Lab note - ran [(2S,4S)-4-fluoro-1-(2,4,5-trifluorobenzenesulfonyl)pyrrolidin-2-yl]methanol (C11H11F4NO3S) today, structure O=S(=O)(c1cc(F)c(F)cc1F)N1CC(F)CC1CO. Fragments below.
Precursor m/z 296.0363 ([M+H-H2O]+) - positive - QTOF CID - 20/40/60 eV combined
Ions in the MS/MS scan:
80.050=0.18 C5H6N+
80.053=0.04
81.014=0.46 C5H2F+
119.011=0.56
120.025=0.03
131.011=1.00 C6H2F3+
147.006=0.50
149.008=0.08 C5H6FO2S+
159.015=0.05
159.018=0.11
194.974=0.70 C6H2F3O2S+
196.975=0.04
276.033=0.05
296.037=0.63 C11H10F4NO2S+
